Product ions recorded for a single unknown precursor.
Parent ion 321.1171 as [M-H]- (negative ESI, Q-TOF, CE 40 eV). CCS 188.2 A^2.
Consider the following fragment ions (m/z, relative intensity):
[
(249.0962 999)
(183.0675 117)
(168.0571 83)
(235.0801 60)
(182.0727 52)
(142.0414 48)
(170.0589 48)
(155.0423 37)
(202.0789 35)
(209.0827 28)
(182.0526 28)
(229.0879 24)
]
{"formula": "C15H16F2N4O2", "groups": "carboxylic acid; pyrazole; pyrimidine", "smiles": "CC(C)c1nc(C=Cc2cnn(CC(F)F)c2)ncc1C(=O)O"}
